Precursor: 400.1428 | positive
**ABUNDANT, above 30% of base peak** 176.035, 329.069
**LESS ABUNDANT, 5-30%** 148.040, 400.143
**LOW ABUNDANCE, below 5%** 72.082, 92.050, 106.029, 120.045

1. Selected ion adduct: [M+H]+
2. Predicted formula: C21H22ClN3O3
3. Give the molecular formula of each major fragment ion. 329.069 C17H14ClN2O3+, 176.035 C9H6NO3+, 148.040 C8H6NO2+, 106.029 C6H4NO+
4. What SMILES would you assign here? O=C1COc2cc(C(=O)NCC(c3cccc(Cl)c3)N3CCCC3)ccc2N1
5. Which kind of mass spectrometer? Bruker timsTOF Pro 2
6. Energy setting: 20/40/60 eV combined
7. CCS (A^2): 199.8
